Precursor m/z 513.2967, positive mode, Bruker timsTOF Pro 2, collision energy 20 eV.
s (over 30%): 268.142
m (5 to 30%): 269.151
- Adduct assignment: [2M+Na]+
- MolecularFormula: C14H19N3O
